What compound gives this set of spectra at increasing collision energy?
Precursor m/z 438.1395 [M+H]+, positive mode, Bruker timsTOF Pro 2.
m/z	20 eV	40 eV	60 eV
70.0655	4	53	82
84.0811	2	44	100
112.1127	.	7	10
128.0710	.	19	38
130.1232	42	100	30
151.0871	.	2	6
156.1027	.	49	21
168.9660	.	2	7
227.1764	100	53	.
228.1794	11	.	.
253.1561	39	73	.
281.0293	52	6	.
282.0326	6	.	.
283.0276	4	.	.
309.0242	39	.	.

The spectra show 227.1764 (C12H23N2O2+) as the strongest signal at low energy, with 84.0811 (C5H10N+) taking its place at high energy.
Annotate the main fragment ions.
309.0242 C13H14BrN2O2+, 281.0293 C12H14BrN2O+, 253.1561 C13H21N2O3+, 227.1764 C12H23N2O2+, 156.1027 C8H14NO2+, 130.1232 C7H16NO+, 128.0710 C6H10NO2+, 112.1127 C7H14N+
Formula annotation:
C20H28BrN3O3
Putative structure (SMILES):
CCOC1CCN(C(=O)C2CCCN2C(=O)NCc2cccc(Br)c2)CC1
